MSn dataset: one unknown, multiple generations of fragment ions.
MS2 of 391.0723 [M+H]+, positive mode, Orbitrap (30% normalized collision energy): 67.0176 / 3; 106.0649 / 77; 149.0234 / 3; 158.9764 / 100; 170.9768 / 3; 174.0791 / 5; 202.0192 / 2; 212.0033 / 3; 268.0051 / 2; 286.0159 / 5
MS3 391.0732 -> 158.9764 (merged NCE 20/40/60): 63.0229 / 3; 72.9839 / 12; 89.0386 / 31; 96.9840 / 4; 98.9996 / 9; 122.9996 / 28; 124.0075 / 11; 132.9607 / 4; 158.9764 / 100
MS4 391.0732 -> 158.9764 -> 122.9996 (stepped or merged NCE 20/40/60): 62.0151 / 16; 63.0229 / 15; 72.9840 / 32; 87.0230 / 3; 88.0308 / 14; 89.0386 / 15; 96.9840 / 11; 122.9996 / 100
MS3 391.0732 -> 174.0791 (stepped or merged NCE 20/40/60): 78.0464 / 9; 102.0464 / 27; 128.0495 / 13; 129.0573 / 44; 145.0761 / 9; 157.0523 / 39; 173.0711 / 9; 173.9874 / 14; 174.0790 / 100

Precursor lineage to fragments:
C18H17Cl2N4O2+ -(C11H12N4O2)-> C7H5Cl2+ -(ClH)-> C7H4Cl+
1. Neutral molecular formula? C18H16Cl2N4O2
2. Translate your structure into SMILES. c1(C)c(C(=O)Nc2ccc(CO)cc2)nnn1Cc1ccc(Cl)c(Cl)c1
3. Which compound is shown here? SCD inhibitor 1
